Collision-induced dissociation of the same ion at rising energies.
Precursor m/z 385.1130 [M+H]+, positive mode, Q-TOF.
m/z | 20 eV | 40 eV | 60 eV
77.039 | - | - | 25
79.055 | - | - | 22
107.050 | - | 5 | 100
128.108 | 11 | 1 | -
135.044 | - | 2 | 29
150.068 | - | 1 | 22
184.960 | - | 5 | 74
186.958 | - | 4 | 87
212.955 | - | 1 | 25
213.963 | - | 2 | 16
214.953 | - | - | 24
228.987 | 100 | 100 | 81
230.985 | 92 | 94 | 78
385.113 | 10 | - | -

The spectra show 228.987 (C9H10BrO2+) as the strongest signal at low energy, with 107.050 (C7H7O+) taking its place at high energy.
Product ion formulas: 228.987 C9H10BrO2+; 213.963 C8H7BrO2+; 212.955 C8H6BrO2+; 184.960 C7H6BrO+; 150.068 C9H10O2+; 135.044 C8H7O2+; 128.108 C7H14NO+; 107.050 C7H7O+. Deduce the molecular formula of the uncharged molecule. C17H25BrN2O3. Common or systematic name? [(2-bromo-4,5-dimethoxyphenyl)methyl][(4-cyclopropylmorpholin-2-yl)methyl]amine. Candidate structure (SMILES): COc1cc(Br)c(CNCC2CN(C3CC3)CCO2)cc1OC.
